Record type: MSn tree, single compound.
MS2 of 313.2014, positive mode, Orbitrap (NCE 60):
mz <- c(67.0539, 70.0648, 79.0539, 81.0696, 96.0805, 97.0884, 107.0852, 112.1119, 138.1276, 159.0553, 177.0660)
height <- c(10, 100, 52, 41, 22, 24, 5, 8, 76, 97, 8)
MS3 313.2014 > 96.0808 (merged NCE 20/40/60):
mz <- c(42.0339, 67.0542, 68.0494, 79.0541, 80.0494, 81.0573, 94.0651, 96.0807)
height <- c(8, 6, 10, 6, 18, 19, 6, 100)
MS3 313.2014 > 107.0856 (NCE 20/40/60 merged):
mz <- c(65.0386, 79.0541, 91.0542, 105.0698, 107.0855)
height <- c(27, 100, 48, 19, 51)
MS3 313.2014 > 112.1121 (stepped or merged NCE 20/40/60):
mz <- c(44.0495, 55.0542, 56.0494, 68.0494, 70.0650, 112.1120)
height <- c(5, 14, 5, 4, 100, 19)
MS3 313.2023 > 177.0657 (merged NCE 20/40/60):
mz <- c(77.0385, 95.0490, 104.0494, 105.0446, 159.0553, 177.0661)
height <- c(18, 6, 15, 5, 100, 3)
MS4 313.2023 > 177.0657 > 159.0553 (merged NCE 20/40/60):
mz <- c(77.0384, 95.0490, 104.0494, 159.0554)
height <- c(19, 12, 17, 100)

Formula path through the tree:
C18H25N4O+ -(C12H15N3O)-> C6H10N+
C18H25N4O+ -(C10H14N4O)-> C8H11+
C18H25N4O+ -(C11H11N3O)-> C7H14N+
1. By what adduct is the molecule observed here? [M+H]+
2. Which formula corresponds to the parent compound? C18H24N4O
3. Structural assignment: n1c(C(=O)NC2CC3CCCC(C2)N3C)c2ccccc2n1C
4. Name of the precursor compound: granisetron
